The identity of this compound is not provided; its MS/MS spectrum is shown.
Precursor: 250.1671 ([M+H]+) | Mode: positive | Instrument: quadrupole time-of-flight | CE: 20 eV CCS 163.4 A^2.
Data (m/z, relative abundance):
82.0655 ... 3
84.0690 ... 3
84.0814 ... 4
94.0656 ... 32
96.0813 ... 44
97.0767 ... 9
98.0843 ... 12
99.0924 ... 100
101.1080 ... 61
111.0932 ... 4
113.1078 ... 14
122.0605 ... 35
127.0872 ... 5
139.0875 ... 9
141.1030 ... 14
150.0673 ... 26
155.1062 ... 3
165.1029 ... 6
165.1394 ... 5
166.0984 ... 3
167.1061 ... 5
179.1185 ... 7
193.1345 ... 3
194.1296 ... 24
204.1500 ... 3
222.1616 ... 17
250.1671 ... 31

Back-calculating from [M+H]+, 250.1671 - 1.0073 yields a neutral mass of 249.1598 Da.
The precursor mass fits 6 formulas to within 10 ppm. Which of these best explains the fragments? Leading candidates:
C9H20FN5O2 -1.1 ppm, 73%
C10H24N3O2P -3.2 ppm, 65%
C12H19N5O +3.5 ppm, 99%
C11H24ClN3O -3.9 ppm, 47%
C12H19N5O accounts for the largest share of fragment intensity and is selected (+3.5 ppm, RDBE 6).
Peak-by-peak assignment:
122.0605 C7H8NO+, loss of C5H12N4
101.1080 C5H13N2+, loss of C7H7N3O
99.0924 C5H11N2+, loss of C7H9N3O
96.0813 C6H10N+, loss of C6H10N4O
94.0656 C6H8N+, loss of C6H12N4O
Substructures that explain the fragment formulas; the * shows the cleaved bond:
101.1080 *N1CCNC(C)C1
99.0924 *N1CCNC(C)C1
Top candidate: 2-(4-cyclopropyl-1H-1,2,3-triazol-1-yl)-1-(3-methylpiperazin-1-yl)ethan-1-one, C12H19N5O, SMILES C1CN(C(=O)Cn2cc(C3CC3)nn2)CC(C)N1
